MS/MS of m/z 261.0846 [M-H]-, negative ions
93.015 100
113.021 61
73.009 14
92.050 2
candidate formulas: C14H12F2N2O (+0.4 ppm), C6H14ClF3N6 (-0.7 ppm), C9H10N8O2 (-3.0 ppm), C7H9F3N8 (+6.3 ppm), C8H17ClF2N2O3 (+8.8 ppm); 21 CHNOPSFCl formulas within 10 ppm
formula: C14H12F2N2O
fragments: 113.021 C6H3F2-, 93.015 C6H2F-
smiles: Cc1ccc(CNC(=O)c2cc(F)cc(F)c2)cn1
instrument: Bruker timsTOF Pro 2
collision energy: 40 eV
ccs: 159.7
